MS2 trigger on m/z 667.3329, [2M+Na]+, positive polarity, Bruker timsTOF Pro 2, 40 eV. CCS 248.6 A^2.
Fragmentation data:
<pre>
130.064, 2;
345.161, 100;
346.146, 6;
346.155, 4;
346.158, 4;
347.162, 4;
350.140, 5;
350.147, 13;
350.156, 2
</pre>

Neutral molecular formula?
C17H26N2O2S
Any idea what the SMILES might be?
CCN(CC)C(=O)C1CCN(C(=O)Cc2ccc(C)s2)CC1
